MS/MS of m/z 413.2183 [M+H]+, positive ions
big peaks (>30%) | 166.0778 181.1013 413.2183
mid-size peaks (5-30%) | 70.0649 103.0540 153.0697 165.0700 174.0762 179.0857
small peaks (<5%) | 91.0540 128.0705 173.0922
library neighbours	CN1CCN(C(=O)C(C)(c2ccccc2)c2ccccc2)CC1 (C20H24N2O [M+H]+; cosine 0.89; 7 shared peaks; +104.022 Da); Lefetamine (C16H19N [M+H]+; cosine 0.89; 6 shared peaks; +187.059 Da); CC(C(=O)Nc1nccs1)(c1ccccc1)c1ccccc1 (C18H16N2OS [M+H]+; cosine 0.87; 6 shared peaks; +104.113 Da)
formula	C22H28N4O4
fragments	181.1013 C14H13+, 166.0778 C13H10+, 103.0540 C8H7+
diagnostic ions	91.0540 = benzyl/tropylium
smiles	OC(=O)C(CCCN=C(N)N)NC(=O)COCC(c1ccccc1)c1ccccc1
instrument	Orbitrap ID-X
collision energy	stepped or merged NCE 20/45/60
